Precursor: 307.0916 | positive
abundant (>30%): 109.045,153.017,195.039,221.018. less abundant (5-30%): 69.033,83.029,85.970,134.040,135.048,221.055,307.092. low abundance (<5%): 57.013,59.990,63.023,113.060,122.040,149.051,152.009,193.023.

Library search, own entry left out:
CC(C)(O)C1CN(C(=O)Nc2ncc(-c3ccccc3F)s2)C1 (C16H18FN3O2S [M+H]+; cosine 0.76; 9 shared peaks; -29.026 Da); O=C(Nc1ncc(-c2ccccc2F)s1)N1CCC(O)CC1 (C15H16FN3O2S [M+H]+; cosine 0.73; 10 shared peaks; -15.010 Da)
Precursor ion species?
[M+H]+
Candidate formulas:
C16H19O2PS (0.0 ppm), C23H11F (-0.5 ppm), C15H15FN2O2S (+1.6 ppm), C7H19FN4O4S2 (+3.8 ppm); 27 CHNOPSFCl formulas within 5 ppm
Proposed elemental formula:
C15H15FN2O2S
Molecular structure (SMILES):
CC1OCCC1C(=O)Nc1ncc(-c2ccc(F)cc2)s1
Which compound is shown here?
N-[5-(4-fluorophenyl)-1,3-thiazol-2-yl]-2-methyloxolane-3-carboxamide
MS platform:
Orbitrap ID-X, MSn scans merged into one pseudo-MS2
Collision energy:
stepped or merged NCE 20/30/40/60
